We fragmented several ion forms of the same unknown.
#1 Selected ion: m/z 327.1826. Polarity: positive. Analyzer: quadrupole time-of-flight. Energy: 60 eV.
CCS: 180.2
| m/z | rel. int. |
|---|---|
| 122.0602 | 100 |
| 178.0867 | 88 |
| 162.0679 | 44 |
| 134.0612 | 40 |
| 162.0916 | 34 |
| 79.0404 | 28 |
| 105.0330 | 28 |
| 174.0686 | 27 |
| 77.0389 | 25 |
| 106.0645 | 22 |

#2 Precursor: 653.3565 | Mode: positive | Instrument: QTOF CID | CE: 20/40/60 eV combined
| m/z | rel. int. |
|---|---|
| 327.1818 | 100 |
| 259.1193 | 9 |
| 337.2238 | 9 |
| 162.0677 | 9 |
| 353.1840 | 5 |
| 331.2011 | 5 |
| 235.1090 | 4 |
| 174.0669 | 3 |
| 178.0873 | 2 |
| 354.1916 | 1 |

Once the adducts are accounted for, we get 326.1753 from 327.1826 as [M+H]+, 326.1746 from 653.3565 as [2M+H]+.
Question: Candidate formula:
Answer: C18H22N4O2
Question: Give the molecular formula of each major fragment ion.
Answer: from the [M+H]+ precursor, 162.0916 C10H12NO+; 162.0679 C8H8N3O+; 134.0612 C8H8NO+; 122.0602 C7H8NO+; 79.0404 C5H5N+
Question: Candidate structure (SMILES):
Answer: O=C(COc1cccc(-n2cncn2)c1)N(C1CCCC1)C1CC1
